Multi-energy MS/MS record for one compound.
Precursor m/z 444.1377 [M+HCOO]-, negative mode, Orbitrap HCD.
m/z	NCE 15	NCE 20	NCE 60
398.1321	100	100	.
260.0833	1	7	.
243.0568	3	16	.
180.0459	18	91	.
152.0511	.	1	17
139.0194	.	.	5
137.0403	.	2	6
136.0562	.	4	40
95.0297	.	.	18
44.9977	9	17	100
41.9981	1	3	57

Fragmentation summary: 398.1321 C21H18F2N3O3-, 180.0459 C12H6NO-, 152.0511 C11H6N-, 136.0562 C8H7FN-, 95.0297 C6H4F-, 41.9981 CNO-. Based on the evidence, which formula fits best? C21H19F2N3O3. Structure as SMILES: c1ccncc1Oc1ccc(CNC(=O)NCC(O)c2ccc(F)cc2)cc1F.
